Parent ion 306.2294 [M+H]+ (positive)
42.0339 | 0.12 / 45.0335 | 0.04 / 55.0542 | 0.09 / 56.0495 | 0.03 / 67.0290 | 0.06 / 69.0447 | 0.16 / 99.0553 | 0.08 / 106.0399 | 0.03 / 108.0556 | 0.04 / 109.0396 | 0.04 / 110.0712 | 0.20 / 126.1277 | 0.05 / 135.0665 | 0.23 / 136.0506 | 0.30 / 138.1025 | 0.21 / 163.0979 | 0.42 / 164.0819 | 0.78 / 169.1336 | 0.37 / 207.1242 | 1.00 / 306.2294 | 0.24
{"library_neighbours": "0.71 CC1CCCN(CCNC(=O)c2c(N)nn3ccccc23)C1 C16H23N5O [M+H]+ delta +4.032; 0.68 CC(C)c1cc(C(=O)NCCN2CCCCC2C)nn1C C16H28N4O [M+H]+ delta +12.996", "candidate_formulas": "C16H27N5O (+1.8 ppm), C13H28FN5O2 (-1.9 ppm), C16H35NS2 (+3.4 ppm), C14H32N3O2P (-3.6 ppm), C15H32ClN3O (-4.2 ppm)", "formula": "C16H27N5O", "fragments": "207.1242 C10H15N4O+, 169.1336 C9H17N2O+, 164.0819 C8H10N3O+, 163.0979 C8H11N4+, 138.1025 C7H12N3+, 136.0506 C6H6N3O+, 135.0665 C6H7N4+, 110.0712 C5H8N3+", "smiles": "Cc1nn2c(c1C(=O)NCCN1CCCC(C)C1)NCCC2", "instrument": "Orbitrap ID-X, MSn scans merged into one pseudo-MS2", "collision_energy": "stepped or merged NCE 20/30/40/60"}
